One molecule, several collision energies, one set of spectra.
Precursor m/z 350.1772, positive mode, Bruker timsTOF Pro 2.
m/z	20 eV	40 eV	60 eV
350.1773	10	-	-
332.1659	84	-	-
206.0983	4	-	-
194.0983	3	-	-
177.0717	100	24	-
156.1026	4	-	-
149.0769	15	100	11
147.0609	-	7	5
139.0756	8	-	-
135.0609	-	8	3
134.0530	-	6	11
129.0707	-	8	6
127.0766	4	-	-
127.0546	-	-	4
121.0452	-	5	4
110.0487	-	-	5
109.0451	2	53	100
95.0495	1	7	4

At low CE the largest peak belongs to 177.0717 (C11H10FO+); by high CE, 109.0451 (C7H6F+) is largest.
Q: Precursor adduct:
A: [M+H]+
Q: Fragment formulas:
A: 332.1659 C19H23FNO3+; 177.0717 C11H10FO+; 149.0769 C10H10F+; 134.0530 C9H7F+; 109.0451 C7H6F+
Q: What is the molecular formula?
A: C19H24FNO4
Q: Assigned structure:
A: N(CC(C(=O)O)C1CCOCC1)C(=O)C1(Cc2ccccc2F)CC1
Q: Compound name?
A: 3-({1-[(2-fluorophenyl)methyl]cyclopropyl}formamido)-2-(oxan-4-yl)propanoic acid
